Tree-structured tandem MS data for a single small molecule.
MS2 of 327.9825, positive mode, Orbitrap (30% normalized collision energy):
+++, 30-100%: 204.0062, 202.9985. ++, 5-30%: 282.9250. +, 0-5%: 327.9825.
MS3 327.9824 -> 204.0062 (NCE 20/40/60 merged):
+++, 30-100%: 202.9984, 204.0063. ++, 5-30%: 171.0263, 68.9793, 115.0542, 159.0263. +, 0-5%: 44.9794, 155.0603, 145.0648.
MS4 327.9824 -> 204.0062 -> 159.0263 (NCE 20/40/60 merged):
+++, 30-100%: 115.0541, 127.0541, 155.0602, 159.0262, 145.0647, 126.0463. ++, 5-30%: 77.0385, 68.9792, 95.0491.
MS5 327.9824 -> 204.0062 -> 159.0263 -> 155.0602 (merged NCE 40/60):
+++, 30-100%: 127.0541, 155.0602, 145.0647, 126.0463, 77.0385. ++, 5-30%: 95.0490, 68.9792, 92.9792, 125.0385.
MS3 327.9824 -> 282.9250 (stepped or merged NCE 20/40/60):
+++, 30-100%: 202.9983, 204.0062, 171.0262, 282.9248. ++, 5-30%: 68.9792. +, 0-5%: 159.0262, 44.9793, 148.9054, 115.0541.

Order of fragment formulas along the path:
C13H15BrNS2+ -(C2H7BrN)-> C11H8S2+ -(CHS)-> C10H7S+
C13H15BrNS2+ -(C2H7N)-> C11H8BrS2+
adduct: [M+H]+
formula: C13H14BrNS2
smiles: CN(C)Cc1ccccc1Sc1ccc(Br)s1
